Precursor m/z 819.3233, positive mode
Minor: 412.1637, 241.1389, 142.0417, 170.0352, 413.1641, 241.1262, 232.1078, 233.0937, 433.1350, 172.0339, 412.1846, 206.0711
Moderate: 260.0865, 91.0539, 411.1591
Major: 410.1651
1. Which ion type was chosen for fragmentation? [2M+H]+
2. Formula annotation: C21H23N5O2S
3. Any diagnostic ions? 91.0539 = benzyl/tropylium
4. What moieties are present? amide, thioether, benzene ring
5. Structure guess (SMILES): C(=O)(Nc1ccc(NC(C)=O)cc1)C(C)Sc1nnc(C)n1Cc1ccccc1
6. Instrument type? Bruker timsTOF Pro 2
7. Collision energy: 20/40/60 eV combined
8. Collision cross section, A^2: 281.0
